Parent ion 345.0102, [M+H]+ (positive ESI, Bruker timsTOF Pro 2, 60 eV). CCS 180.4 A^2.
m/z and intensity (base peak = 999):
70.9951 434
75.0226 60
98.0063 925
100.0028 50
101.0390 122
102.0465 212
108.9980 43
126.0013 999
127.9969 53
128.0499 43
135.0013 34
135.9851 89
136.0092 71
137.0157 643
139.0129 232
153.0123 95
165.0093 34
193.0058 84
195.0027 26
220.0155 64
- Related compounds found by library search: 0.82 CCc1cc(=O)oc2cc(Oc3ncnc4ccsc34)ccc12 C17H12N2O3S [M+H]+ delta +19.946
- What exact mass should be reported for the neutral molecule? 344.0022
- Which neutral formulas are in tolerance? C16H9ClN2O3S (+2.0 ppm), C10H14Cl2N2O5S (+8.4 ppm), C19H2F6 (-9.1 ppm); 139 CHNOPSFCl formulas within 10 ppm
- What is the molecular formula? C16H9ClN2O3S
- Best-matching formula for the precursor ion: C16H10ClN2O3S+
- Fragment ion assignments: 193.0058 C10H6ClO2+; 153.0123 C6H5N2OS+; 137.0157 C8H6Cl+; 136.0092 C6H4N2S+; 135.9851 C6H2NOS+
- Elucidated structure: Cc1cc(=O)oc2cc(Oc3ncnc4ccsc34)c(Cl)cc12
